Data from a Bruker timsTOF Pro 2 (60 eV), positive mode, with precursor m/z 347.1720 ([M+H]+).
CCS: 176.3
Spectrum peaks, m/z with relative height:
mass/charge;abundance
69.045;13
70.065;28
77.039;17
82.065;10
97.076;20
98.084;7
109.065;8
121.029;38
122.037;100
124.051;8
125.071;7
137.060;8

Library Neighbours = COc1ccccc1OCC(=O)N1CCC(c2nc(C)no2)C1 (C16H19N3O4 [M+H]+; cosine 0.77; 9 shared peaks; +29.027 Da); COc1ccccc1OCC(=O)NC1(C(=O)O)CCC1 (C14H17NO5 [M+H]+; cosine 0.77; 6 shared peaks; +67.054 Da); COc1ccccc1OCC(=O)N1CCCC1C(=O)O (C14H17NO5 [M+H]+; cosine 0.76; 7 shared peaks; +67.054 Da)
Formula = C17H22N4O4
Fragments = 122.037 C5H4N3O+, 121.029 C7H5O2+, 70.065 C4H8N+
Diagnostic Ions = 77.039 = phenyl
Smiles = COc1ccccc1OCC(=O)N1CCN(Cc2noc(C)n2)CC1
